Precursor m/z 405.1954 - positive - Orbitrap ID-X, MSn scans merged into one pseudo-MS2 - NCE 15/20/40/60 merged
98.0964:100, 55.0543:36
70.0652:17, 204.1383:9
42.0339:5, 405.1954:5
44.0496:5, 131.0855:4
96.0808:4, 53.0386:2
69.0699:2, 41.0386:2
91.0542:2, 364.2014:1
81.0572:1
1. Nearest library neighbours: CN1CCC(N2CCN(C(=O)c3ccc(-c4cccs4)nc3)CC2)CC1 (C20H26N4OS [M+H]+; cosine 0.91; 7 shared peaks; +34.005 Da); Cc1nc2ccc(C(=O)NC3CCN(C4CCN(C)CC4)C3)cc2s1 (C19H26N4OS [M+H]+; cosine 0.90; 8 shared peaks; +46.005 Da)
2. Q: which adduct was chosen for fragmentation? [M+H]+
3. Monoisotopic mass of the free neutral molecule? 404.1882
4. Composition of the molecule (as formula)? C20H28N4O3S
5. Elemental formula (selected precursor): C20H29N4O3S+
6. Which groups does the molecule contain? tertiary amine, sulfonamide, benzene ring, piperidine, imidazole
7. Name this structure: N-({4-[(1-methylpiperidin-4-yl)oxy]phenyl}methyl)-5H,6H,7H,8H-imidazo[1,2-a]pyridine-2-sulfonamide
8. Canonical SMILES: S(=O)(=O)(NCc1ccc(OC2CCN(C)CC2)cc1)c1cn2c(n1)CCCC2
